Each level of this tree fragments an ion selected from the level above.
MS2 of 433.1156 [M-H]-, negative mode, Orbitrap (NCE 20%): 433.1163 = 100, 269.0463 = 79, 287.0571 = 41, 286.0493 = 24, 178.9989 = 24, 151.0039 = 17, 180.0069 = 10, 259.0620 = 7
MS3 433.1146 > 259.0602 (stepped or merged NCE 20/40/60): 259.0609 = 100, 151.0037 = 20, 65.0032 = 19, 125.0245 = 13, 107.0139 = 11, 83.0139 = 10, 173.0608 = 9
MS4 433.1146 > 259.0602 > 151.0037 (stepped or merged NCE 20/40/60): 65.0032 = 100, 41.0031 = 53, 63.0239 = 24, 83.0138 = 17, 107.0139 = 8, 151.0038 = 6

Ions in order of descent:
C21H21O10- -(C7H10O5)-> C14H11O5- -(C7H8O)-> C7H3O4-
{"formula": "C21H22O10", "class": "Phenylpropanoids and polyketides > Flavonoids > Flavonoid glycosides", "smiles": "CC1OC(OC2C(=O)c3c(O)cc(O)cc3OC2c2ccc(O)cc2)C(O)C(O)C1O", "name": "Isoengeletin"}
